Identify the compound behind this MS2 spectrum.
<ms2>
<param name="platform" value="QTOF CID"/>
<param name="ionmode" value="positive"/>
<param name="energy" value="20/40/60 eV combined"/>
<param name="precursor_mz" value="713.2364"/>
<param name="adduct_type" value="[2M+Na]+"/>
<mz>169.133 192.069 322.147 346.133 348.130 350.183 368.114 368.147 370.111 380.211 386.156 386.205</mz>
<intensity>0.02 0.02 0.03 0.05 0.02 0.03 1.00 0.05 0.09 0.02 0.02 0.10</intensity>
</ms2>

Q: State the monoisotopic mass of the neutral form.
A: 345.1244
Q: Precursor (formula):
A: C36H40Cl2N6NaO4+
Q: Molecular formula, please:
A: C18H20ClN3O2
Q: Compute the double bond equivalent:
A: 10
Q: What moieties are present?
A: amide; lactam; benzene ring; indole; piperidine; aryl chloride
Q: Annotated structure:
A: O=C(c1cc2ccc(Cl)cc2[nH]1)N1CCC(N2CCCC2=O)CC1
